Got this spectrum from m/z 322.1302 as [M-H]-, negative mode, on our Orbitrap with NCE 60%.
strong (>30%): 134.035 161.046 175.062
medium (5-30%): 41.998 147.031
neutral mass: 323.1382
fragments: 175.062 C8H7N4O-; 161.046 C7H5N4O-; 147.031 C6H3N4O-; 41.998 CNO-
diagnostic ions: 41.998 = cyanate
formula: C17H17N5O2
rdbe: 12
groups: amide; benzene ring; imidazole; pyrimidine
smiles: O=C(Cn1cnc2nc3n(c2c1=O)CCC3)NCc1ccccc1
name: N-benzyl-2-(4-oxo-4,6,7,8-tetrahydro-3H-pyrrolo[2,1-f]purin-3-yl)acetamide
